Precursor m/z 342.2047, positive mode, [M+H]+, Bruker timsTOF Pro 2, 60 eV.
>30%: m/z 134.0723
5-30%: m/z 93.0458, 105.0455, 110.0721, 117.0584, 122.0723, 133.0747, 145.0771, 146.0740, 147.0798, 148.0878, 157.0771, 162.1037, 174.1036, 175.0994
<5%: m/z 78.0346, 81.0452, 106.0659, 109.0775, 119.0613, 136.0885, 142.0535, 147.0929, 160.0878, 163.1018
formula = C17H23N7O
smiles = CNC(=O)c1nc(C)c(C)c(N2CCC(Nc3ncc(C)cn3)C2)n1
